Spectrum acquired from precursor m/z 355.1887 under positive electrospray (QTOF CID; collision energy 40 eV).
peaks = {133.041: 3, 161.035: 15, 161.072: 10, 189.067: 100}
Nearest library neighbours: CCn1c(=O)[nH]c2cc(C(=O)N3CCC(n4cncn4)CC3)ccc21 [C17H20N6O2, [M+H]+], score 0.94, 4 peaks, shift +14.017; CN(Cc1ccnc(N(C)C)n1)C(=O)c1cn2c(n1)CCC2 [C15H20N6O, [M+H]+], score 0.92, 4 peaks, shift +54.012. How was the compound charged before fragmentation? [M+H]+. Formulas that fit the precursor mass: C10H24ClFN10O (+2.0 ppm), C18H22N6O2 (+2.8 ppm), C10H26N8O4S (+4.7 ppm), C13H23ClN10 (+5.2 ppm); 51 CHNOPSFCl formulas within 10 ppm. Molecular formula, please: C18H22N6O2. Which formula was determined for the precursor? C18H23N6O2+. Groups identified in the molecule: amide; benzene ring; piperidine; imidazole. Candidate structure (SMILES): CCn1c(=O)[nH]c2cc(C(=O)N3CCC(c4nncn4C)CC3)ccc21.
